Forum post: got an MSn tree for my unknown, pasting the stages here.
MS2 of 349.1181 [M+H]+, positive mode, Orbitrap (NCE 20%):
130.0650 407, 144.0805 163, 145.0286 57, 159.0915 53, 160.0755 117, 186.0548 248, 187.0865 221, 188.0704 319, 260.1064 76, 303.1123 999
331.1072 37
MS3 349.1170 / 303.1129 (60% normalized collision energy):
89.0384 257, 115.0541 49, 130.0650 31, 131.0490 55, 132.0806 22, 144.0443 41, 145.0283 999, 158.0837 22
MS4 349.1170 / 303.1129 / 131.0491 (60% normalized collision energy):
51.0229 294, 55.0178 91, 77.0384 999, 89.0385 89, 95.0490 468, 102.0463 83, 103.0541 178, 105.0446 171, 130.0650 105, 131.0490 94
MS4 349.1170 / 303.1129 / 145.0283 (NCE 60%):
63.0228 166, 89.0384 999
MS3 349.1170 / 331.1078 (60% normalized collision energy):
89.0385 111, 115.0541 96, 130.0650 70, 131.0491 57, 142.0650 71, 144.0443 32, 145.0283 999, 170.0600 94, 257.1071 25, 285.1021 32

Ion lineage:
C20H17N2O4+, minus CH2O2 gives C19H15N2O2+, minus C10H10N2 gives C9H5O2+
C20H17N2O4+, minus H2O gives C20H15N2O3+
- Elemental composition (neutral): C20H16N2O4
- Please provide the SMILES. O=C(NC(Cc1c[nH]c2ccccc12)C(=O)O)c1cc2ccccc2o1
